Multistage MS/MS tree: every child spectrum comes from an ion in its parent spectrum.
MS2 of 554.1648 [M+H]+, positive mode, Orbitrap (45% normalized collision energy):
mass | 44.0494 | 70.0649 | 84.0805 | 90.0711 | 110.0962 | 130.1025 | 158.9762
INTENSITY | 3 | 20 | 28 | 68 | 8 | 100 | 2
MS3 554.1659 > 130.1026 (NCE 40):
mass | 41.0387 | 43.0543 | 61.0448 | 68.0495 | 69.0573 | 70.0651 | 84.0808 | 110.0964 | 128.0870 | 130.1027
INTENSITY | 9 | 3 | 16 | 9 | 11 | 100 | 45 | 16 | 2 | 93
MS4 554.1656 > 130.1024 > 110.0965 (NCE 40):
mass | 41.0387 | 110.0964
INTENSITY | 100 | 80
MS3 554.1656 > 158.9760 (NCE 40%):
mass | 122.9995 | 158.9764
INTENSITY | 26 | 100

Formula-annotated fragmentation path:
C31H31Cl2FNO3+ -(C24H18Cl2O3)-> C7H13FN+ -(FH)-> C7H12N+
1. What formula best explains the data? C31H30Cl2FNO3
2. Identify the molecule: Amcenestrant
3. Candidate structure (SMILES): O=C(O)c1ccc2c(c1)CCCC(c1ccc(Cl)cc1Cl)=C2c1ccc(OC2CCN(CCCF)C2)cc1
